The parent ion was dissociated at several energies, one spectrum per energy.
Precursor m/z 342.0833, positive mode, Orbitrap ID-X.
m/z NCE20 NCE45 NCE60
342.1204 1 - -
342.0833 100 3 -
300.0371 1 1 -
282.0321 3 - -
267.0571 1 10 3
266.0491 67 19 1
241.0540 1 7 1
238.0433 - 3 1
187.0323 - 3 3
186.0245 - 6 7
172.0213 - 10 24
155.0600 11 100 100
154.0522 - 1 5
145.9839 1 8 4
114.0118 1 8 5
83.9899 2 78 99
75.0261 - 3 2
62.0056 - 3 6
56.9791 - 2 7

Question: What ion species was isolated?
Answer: [M+H]+
Question: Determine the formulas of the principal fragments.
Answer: 267.0571 C13H9N5S+; 266.0491 C13H8N5S+
Question: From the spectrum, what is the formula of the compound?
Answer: C16H15N5S2
Question: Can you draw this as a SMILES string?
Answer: C(SC(C)C)c1nnc2sc(-c3cccc4cccnc34)nn12
